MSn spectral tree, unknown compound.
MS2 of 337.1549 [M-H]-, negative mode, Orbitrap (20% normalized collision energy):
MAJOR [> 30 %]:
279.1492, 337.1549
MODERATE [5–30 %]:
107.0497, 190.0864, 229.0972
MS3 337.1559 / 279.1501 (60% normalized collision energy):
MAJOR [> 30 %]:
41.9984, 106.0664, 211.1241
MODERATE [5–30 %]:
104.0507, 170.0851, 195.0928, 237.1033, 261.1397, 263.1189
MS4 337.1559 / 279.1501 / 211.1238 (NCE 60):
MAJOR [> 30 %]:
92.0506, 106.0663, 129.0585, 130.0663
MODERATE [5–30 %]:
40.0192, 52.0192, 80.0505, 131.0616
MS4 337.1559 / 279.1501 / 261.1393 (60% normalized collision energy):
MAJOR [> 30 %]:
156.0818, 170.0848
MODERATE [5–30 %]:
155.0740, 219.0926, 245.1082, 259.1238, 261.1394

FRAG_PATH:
C20H21N2O3-, minus C2H2O2 gives C18H19N2O-, minus C4H4O gives C14H15N2-
C20H21N2O3-, minus C2H2O2 gives C18H19N2O-, minus H2O gives C18H17N2-
Proposed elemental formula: C20H22N2O3
Putative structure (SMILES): Cc1ccc(NC(=O)COc2ccccc2C)cc1NC(=O)C1CC1
Compound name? N-(2-methyl-5-{[(2-methylphenoxy)acetyl]amino}phenyl)cyclopropanecarboxamide
